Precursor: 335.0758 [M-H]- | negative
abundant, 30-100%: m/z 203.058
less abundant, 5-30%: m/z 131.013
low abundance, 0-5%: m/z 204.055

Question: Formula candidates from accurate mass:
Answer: C11H16F4O7 (-0.4 ppm), C15H11F3N4O2 (-1.0 ppm), C8H16F4N6S2 (+5.0 ppm), C14H21ClO5S (+9.7 ppm); 96 CHNOPSFCl formulas within 10 ppm
Question: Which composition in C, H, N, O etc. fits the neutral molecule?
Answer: C15H11F3N4O2
Question: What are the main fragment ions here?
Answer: 203.058 C9H7N4O2-
Question: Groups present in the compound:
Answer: amide; benzene ring; furan; aryl fluoride
Question: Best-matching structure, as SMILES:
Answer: O=C(NCCc1nnc(-c2ccco2)[nH]1)c1c(F)ccc(F)c1F
Question: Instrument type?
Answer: Bruker timsTOF Pro 2
Question: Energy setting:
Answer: 20 eV
Question: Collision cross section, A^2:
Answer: 183.0
